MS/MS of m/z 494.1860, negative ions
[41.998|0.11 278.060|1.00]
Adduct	[M-H]-
Neutral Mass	495.1940
Candidate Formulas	C26H22FN9O (+0.3 ppm), C23H31FN3O6P (-0.4 ppm), C25H29N5O4S (-1.5 ppm), C19H34ClF4N3O3S (-2.6 ppm), C19H34ClN5O6S (+2.9 ppm); 141 CHNOPSFCl formulas within 5 ppm
Formula	C25H29N5O4S
Diagnostic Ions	41.998 = cyanate
Smiles	O=C(NCCCN1CCCc2ccccc21)c1nnc(-c2ccc(S(=O)(=O)N3CCCC3)cc2)o1
Instrument	Orbitrap ID-X
Collision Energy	NCE 15
